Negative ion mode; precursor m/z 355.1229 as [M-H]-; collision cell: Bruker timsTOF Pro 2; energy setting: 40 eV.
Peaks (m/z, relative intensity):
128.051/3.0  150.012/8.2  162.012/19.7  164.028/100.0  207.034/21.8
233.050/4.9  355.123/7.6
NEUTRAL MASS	356.1292
PRECURSOR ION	C20H20ClN2O2-
FORMULA	C20H21ClN2O2
RDBE	11
SMILES	c1ccc(CC(CO)NC(=O)Cc2c[nH]c3ccc(Cl)cc23)cc1C
